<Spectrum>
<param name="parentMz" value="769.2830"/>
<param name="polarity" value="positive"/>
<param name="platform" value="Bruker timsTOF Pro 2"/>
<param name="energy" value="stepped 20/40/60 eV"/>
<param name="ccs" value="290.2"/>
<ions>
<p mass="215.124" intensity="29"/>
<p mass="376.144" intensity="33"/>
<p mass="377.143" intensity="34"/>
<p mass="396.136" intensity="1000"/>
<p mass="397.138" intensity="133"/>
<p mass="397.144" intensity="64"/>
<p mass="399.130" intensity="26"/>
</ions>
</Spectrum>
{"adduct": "[2M+Na]+", "neutral_mass": "373.1460", "formula": "C19H23N3O3S", "precursor_ion": "C38H46N6NaO6S2+"}
